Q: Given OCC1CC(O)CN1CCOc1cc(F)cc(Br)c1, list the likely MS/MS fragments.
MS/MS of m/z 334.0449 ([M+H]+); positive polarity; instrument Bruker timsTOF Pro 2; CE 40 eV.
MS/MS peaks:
strong (>30%): 316.0343 [C13H16BrFNO2+] 138.0483 [C8H7FO+] 126.0922 [C7H12NO+] 108.0812 [C7H10N+] 86.0603 [C4H8NO+] 82.0663 [C5H8N+]
medium (5-30%): 334.0451 [C13H18BrFNO3+] 298.0239 [C13H14BrFNO+] 272.0065 [C11H12BrFNO+] 144.1028 [C7H14NO2+] 110.0964 [C7H12N+] 110.0531 [C7H7F+] 109.0443 [C7H6F+] 100.0781 98.0963 [C6H12N+] 96.0811 [C6H10N+] 80.0498 [C5H6N+] 71.0727 [C4H9N+] 68.0498 [C4H6N+]
Collision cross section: 169.9
